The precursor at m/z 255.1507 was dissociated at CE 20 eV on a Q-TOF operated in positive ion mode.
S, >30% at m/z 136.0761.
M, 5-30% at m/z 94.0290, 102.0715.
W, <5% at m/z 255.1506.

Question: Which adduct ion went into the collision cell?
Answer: [M+H]+
Question: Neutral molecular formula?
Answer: C13H19FN2O2
Question: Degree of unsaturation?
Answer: 5
Question: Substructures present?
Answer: amide; alcohol; pyrrolidine
Question: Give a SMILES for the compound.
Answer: CC(C)n1cccc1C(=O)N1CC(F)CC1CO
